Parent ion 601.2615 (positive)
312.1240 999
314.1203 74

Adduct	[2M+Na]+
Neutral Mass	289.1348
Formula	C13H23NO4S
Instrument	Bruker timsTOF Pro 2
Collision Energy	20 eV
Ccs	243.7
